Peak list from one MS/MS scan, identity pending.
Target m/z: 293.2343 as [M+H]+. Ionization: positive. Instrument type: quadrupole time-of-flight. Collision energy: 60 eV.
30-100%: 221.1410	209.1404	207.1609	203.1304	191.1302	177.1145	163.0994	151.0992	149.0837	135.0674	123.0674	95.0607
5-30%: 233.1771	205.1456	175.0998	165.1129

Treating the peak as [M+H]+ leaves a neutral of 293.2343 - 1.0073 = 292.2270 Da.
My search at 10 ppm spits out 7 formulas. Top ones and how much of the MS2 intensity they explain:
C16H28N4O +2.4 ppm, 95%
C14H33N2O2P -3.2 ppm, 89%
C15H33ClN2O -3.8 ppm, 72%
C15H32O5 +7.0 ppm, 55%
Formula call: C16H28N4O | +2.4 ppm | RDBE 5
Going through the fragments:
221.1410 C11H17N4O+, loss of C5H12
191.1302 C10H15N4+, loss of C6H14O
177.1145 C9H13N4+, loss of C7H16O
151.0992 C7H11N4+, loss of C9H18O
149.0837 C7H9N4+, loss of C9H20O
Likely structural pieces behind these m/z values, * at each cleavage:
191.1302 *N(*)c1cc(N(CC)CCCC)ncn1
Note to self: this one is CCCCN(CC)c1cc(N2CCCC(CO)C2)ncn1, C16H28N4O.
